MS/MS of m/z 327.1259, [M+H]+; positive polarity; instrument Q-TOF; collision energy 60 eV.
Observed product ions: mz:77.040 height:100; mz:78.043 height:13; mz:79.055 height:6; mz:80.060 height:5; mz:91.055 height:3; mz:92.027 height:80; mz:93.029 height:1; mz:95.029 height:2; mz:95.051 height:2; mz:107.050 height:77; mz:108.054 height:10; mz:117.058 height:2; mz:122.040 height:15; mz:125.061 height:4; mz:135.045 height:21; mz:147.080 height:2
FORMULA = C17H15FN4O2
SMILES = COc1cccc(C(=O)NCc2nc(-c3ccc(F)cc3)n[nH]2)c1
